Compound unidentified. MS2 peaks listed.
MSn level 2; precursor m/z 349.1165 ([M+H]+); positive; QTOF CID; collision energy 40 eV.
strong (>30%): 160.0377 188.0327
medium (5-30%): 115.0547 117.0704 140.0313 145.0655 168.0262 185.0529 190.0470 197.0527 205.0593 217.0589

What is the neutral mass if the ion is [M+H]+? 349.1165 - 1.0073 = 348.1092 Da.
Taking C18H15F3N2O2 from the 98 candidates at 10 ppm (+1.9 ppm error, RDBE 11).
Given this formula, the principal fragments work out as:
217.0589 C9H8F3N2O+, loss of C9H8O
205.0593 C8H8F3N2O+, loss of C10H8O
190.0470 C8H7F3NO+, loss of C10H9NO
188.0327 C8H5F3NO+, loss of C10H11NO
160.0377 C7H5F3N+, loss of C11H11NO2
117.0704 C9H9+, loss of C9H7F3N2O2
115.0547 C9H7+, loss of C9H9F3N2O2
What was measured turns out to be Cc1nc(C(F)(F)F)ccc1C(=O)NCCc1cc2ccccc2o1, i.e. C18H15F3N2O2.
